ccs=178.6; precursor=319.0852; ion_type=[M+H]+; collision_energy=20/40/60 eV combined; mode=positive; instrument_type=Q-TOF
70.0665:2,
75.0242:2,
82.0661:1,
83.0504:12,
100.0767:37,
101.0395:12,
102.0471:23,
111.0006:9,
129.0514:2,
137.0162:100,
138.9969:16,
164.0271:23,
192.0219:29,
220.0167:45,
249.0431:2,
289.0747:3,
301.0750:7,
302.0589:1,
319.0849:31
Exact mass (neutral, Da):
318.0771
Formula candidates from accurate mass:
C16H15ClN2O3 (+2.5 ppm), C12H19ClF3O2P (+5.0 ppm), C12H16F5O2P (-9.1 ppm); 76 CHNOPSFCl formulas within 10 ppm
Based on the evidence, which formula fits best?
C16H15ClN2O3
Functional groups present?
amide; benzene ring; aryl chloride
Structure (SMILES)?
O=C(Cc1coc(-c2ccc(Cl)cc2)n1)NC1C2COCC21
